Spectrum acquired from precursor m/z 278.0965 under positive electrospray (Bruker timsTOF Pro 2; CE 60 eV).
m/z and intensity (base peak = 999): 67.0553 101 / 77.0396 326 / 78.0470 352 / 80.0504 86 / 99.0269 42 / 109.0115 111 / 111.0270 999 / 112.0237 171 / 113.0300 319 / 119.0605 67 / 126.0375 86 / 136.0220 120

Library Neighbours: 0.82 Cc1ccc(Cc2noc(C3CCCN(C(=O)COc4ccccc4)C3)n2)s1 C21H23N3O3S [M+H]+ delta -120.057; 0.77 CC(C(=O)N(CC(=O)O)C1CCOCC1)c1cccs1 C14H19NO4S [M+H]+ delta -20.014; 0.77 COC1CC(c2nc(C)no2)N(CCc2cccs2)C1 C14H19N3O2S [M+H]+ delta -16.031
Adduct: [M+H]+
Candidate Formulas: C13H12F5N (+0.8 ppm), C7H14F3N3O5 (+2.4 ppm), C13H15N3O2S (+2.6 ppm), C7H17F2N3O4S (-5.6 ppm), C6H15F3N5O2P (-8.4 ppm); 31 CHNOPSFCl formulas within 10 ppm
Formula: C13H15N3O2S
Groups: lactam, thiophene
Smiles: Cc1ccc(Cc2noc(C3CCC(=O)NC3)n2)s1
